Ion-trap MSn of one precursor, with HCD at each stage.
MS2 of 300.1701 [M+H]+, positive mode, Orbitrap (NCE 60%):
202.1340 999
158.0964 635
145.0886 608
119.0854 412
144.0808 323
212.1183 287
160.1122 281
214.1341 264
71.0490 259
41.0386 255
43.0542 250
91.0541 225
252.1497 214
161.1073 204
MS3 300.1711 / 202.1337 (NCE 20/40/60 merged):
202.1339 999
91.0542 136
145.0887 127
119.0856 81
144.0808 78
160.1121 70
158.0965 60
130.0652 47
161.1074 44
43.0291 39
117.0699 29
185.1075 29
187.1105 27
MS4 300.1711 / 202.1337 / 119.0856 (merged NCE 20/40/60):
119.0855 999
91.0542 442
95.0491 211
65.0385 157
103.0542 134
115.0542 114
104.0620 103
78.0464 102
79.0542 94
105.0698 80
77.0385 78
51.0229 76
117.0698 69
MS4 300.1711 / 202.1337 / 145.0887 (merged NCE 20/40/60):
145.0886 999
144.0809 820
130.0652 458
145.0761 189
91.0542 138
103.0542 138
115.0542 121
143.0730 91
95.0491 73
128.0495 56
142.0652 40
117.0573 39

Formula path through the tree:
C17H22N3O2+, minus C5H6O2 gives C12H16N3+, minus C3H5N3 gives C9H11+
1. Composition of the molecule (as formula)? C17H21N3O2
2. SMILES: Cc1cc(C)c(-c2cc(NC(=O)C3CCOC3)n[nH]2)cc1C
